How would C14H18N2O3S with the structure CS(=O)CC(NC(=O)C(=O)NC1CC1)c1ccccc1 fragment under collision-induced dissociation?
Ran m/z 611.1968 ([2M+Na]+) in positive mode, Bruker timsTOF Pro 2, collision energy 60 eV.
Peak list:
mz=106.0266 int=82 C4H5NNaO+
mz=142.0631 int=76 C8H9NNa+
mz=170.0576 int=68 C9H9NNaO+
mz=198.0520 int=27 C10H9NNaO2+
mz=232.0410 int=27 C10H11NNaO2S+
mz=253.0952 int=100 C13H14N2NaO2+
mz=317.0930 int=99 C14H18N2NaO3S+
Ion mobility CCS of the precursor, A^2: 242.8
